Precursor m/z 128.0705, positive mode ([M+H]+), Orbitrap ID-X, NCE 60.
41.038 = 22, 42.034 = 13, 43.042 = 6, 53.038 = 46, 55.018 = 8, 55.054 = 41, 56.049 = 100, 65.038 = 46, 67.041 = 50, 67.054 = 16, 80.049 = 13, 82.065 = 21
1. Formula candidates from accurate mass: C6H9NO2 (-0.8 ppm)
2. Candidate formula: C6H9NO2
3. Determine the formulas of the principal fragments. 67.041 C4H5N+, 65.038 C5H5+, 56.049 C3H6N+, 55.054 C4H7+, 53.038 C4H5+
4. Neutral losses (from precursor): C2H5NO2 (glycine) to 53.038
5. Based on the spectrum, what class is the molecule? Carboxylic acids and derivatives
6. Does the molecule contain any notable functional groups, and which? carboxylic acid; secondary amine; pyrrolidine
7. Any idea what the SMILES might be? O=C(O)C12CC(CN1)C2
